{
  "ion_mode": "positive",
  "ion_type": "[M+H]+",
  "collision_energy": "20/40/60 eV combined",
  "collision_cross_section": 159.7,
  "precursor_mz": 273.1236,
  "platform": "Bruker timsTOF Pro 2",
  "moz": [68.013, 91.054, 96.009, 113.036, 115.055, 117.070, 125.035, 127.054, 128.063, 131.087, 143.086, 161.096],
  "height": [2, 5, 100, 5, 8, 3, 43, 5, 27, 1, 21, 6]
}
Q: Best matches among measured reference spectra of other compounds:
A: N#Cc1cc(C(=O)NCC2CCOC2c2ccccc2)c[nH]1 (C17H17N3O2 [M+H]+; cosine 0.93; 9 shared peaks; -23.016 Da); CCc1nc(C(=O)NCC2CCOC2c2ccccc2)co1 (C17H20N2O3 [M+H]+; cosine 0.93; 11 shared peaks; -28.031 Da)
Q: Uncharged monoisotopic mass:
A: 272.1161
Q: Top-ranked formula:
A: C15H16N2O3
Q: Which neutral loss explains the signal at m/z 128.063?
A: C5H9N2O3
Q: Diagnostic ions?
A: 91.054 = benzyl/tropylium
Q: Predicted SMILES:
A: C1COC(c2ccccc2)C1CNC(=O)c1cocn1
